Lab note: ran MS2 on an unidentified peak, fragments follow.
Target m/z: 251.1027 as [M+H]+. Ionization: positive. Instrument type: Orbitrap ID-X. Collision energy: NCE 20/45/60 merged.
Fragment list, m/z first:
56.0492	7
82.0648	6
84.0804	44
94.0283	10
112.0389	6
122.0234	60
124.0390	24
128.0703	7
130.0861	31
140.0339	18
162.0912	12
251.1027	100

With [M+H]+ as the ion type, we get M = 251.1027 - 1.0073 = 250.0954.
My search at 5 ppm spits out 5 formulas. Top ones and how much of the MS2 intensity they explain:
C12H14N2O4 +0.3 ppm, 100%
C7H15ClN6O2 +3.7 ppm, 58%
C9H15FN2O5 -4.3 ppm, 45%
On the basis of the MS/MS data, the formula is C12H14N2O4 (+0.3 ppm; 7 rings and double bonds).
Breaking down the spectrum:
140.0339 C6H6NO3+, loss of C6H9NO
130.0861 C6H12NO2+, loss of C6H3NO2
128.0703 C6H10NO2+, loss of C6H5NO2
124.0390 C6H6NO2+, loss of C6H9NO2
122.0234 C6H4NO2+, loss of C6H11NO2
94.0283 C5H4NO+, loss of C7H11NO3
84.0804 C5H10N+, loss of C7H5NO4; tetrahydropyridinium (piperidine type)
These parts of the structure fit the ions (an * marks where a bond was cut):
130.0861 *N1CCCCC1C(=O)O
128.0703 *N1CCCCC1C(=O)O
124.0390 *C(=O)c1ccc(=O)[nH]c1
122.0234 *C(=O)c1ccc(=O)[nH]c1
This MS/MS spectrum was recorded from O=C(O)C1CCCCN1C(=O)c1ccc(=O)[nH]c1, which has the formula C12H14N2O4.
